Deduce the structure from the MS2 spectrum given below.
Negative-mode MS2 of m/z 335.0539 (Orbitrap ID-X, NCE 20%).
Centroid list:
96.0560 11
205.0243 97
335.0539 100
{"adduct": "[M-H]-", "formula": "C14H13ClN4O4", "smiles": "Cc1nn(C)c(C(=O)NNC(=O)c2ccc3c(c2)OCO3)c1Cl", "name": "N'-(1,3-benzodioxol-5-ylcarbonyl)-4-chloro-1,3-dimethyl-1H-pyrazole-5-carbohydrazide"}
